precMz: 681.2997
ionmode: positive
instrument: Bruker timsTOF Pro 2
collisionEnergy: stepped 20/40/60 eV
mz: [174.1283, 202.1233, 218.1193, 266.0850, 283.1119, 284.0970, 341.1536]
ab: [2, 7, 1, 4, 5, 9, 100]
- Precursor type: [2M+H]+
- Mass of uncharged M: 340.1457
- Neutral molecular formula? C16H24N2O4S
- Canonical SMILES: C1N(C(=O)c2ccc(S(=O)(=O)NC(C)CO)cc2)CCC1(C)C
- Which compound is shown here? 4-(3,3-dimethylpyrrolidine-1-carbonyl)-N-(1-hydroxypropan-2-yl)benzene-1-sulfonamide
